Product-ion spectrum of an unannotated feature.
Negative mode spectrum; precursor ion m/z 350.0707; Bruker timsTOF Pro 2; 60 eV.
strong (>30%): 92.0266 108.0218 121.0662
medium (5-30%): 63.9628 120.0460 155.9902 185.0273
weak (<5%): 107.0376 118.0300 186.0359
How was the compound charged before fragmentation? [M-H]-
Top-ranked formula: C16H17NO6S
Putative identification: 2-[4-(4-ethoxybenzenesulfonamido)phenoxy]acetic acid
Connectivity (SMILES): CCOc1ccc(S(=O)(=O)Nc2ccc(OCC(=O)O)cc2)cc1
